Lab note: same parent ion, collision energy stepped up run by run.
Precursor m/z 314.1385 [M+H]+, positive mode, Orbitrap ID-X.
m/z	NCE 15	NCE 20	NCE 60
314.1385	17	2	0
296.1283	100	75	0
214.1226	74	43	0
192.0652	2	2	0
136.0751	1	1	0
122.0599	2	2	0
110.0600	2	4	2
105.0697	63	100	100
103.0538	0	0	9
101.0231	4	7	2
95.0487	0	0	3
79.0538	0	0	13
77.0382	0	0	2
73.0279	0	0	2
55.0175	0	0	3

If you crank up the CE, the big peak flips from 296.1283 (C18H18NO3+) to 105.0697 (C8H9+).
1. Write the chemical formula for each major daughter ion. 296.1283 C18H18NO3+; 214.1226 C14H16NO+; 105.0697 C8H9+; 79.0538 C6H7+
2. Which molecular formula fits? C18H19NO4
3. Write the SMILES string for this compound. O=C(O)CCC(=O)Nc1cccc(OCCc2ccccc2)c1
